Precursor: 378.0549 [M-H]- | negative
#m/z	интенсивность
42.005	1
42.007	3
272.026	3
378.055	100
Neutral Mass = 379.0627
Formula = C19H13N3O4S
Smiles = O=C(Oc1ccc(NC2=NS(=O)(=O)c3ccccc32)cc1)c1cccnc1
Name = 4-[(1,1-dioxido-1,2-benzisothiazol-3-yl)amino]phenyl nicotinate
Instrument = Orbitrap ID-X
Collision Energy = 20% (normalized)
